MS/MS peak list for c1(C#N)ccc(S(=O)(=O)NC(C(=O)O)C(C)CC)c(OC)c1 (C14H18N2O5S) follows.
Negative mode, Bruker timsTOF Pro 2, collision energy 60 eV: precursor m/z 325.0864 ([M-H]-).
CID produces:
77.9662 21
102.0358 100
117.0465 2
118.0292 4
132.0332 67
133.0163 3
